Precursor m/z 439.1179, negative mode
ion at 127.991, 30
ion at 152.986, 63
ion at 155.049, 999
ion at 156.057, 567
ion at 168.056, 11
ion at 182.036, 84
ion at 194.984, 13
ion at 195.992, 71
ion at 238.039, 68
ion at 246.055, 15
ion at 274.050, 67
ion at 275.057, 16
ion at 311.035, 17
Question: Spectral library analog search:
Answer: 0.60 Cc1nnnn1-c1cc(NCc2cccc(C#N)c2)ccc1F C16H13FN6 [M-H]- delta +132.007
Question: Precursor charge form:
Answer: [M-H]-
Question: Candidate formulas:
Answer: C22H21ClN4O4 (+0.1 ppm), C20H29Cl2F2O2P (+0.3 ppm), C13H25N6O7PS (+2.0 ppm), C16H31ClF2O5S2 (-4.0 ppm), C14H25ClF4N4O3S (-4.6 ppm); 141 CHNOPSFCl formulas within 5 ppm
Question: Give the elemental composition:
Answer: C22H21ClN4O4
Question: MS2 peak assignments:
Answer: 238.039 C10H9ClN3O2-, 195.992 C7H3ClN3O2-, 182.036 C10H4N3O-, 156.057 C9H6N3-, 127.991 C5H3ClNO-
Question: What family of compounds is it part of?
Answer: Organoheterocyclic compounds > Indoles and derivatives > N-alkylindoles
Question: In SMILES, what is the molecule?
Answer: CC(C)Oc1ncc(-c2nc(-c3cccc4c3ccn4CCCC(=O)O)no2)cc1Cl
Question: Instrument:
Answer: Orbitrap ID-X
Question: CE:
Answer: NCE 60%
